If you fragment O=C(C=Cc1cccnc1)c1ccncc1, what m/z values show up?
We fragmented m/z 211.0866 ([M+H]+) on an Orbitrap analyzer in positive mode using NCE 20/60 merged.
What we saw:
[(211.087 : 100) (C13H11N2O+),(80.049 : 34) (C5H6N+),(79.042 : 15) (C5H5N+),(104.049 : 15) (C7H6N+),(183.092 : 9) (C12H11N2+),(132.044 : 7) (C8H6NO+),(181.076 : 6) (C12H9N2+),(105.057 : 5) (C7H7N+)]
